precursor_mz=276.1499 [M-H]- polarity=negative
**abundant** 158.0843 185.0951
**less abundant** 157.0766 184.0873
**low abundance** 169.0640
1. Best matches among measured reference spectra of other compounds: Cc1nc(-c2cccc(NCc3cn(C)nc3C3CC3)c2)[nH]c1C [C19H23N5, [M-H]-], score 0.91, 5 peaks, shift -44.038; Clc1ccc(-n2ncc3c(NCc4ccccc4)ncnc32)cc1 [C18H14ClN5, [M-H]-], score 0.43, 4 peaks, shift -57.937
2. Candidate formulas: C10H23N5O2S (-0.3 ppm), C8H17F2N9 (-1.2 ppm), C10H20F5N3 (-2.0 ppm), C18H19N3 (-2.6 ppm)
3. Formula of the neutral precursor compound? C18H19N3
4. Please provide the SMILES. Cc1nc(-c2cccc(NCc3ccccc3)c2)[nH]c1C
5. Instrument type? Orbitrap ID-X
6. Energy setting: 60% (normalized)
